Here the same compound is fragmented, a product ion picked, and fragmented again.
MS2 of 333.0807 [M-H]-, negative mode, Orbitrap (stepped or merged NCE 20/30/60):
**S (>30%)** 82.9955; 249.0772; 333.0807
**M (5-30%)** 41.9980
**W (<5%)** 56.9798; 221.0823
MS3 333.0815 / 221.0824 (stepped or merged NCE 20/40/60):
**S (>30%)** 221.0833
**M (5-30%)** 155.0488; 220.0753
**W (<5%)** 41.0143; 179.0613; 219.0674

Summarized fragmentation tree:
C18H13N4OS-, minus C5H4OS gives C13H9N4-
{"formula": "C18H14N4OS", "smiles": "Cc1c(-c2cccc(NC(=O)c3cccs3)c2)nc2ncccn12"}
